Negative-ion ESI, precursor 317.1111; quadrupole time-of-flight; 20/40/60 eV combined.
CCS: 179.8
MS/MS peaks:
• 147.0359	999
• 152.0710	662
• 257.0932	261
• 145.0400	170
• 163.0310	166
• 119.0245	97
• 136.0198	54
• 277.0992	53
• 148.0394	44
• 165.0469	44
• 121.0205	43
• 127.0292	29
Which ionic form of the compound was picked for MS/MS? [M-H]-
Composition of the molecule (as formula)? C14H17F3N2O3
Candidate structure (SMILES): O=C(NCc1ccncc1OCC(F)(F)F)C1CCCOC1
Name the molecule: N-{[3-(2,2,2-trifluoroethoxy)pyridin-4-yl]methyl}oxane-3-carboxamide
